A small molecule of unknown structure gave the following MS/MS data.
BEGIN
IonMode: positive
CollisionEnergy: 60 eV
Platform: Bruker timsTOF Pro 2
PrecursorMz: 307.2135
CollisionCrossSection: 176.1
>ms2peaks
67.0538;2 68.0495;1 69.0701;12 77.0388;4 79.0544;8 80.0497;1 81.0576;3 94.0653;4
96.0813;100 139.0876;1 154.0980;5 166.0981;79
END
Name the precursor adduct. [M+H]+. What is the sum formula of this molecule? C16H26N4O2. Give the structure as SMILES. CC(C)N(C(=O)Cn1nc2n(c1=O)CCCCC2)C1CCC1. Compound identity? N-cyclobutyl-2-{3-oxo-2H,3H,5H,6H,7H,8H,9H-[1,2,4]triazolo[4,3-a]azepin-2-yl}-N-(propan-2-yl)acetamide.
